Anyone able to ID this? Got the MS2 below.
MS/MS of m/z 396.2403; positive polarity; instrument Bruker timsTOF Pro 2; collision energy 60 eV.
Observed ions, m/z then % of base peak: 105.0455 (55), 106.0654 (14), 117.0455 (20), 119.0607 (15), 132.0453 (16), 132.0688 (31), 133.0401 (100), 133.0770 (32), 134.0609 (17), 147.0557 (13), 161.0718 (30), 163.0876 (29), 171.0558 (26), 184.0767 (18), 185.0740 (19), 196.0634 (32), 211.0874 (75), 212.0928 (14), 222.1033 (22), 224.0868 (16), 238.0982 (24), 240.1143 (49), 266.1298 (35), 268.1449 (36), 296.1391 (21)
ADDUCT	[M+H]+
FORMULA	C22H29N5O2
SMILES	CN1CCN(Cc2cccc(NC(=O)c3cncc(N4CCOCC4)c3)c2)CC1
